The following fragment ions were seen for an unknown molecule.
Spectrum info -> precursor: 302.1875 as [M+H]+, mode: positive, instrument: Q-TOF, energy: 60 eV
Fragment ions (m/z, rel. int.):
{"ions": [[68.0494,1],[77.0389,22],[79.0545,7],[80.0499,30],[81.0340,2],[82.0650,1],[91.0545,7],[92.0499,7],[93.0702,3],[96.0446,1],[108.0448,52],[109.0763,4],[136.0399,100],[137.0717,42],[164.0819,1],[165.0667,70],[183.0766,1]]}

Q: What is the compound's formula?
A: C17H23N3O2
Q: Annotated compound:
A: 4-(2,3-dicyclopropylazetidine-1-carbonyl)-2,5,6-trimethyl-2,3-dihydropyridazin-3-one
Q: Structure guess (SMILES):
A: Cc1nn(C)c(=O)c(C(=O)N2CC(C3CC3)C2C2CC2)c1C
